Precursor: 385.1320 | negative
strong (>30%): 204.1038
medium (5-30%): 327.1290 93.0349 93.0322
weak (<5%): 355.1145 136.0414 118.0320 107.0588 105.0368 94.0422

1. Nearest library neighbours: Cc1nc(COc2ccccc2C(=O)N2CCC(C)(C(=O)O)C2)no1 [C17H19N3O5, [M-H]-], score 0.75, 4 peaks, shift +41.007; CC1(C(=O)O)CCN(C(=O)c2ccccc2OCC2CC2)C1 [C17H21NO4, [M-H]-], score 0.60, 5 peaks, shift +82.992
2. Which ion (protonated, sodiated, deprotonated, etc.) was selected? [M-H]-
3. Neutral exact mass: 386.1397
4. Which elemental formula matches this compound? C21H23ClN2O3
5. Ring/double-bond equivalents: 11
6. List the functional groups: amide, benzene ring, piperidine, aryl chloride
7. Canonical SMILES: O=C(COc1ccccc1C(=O)N1CCCCC1)NCc1cccc(Cl)c1
8. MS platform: Bruker timsTOF Pro 2
9. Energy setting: 20/40/60 eV combined
10. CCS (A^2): 192.4
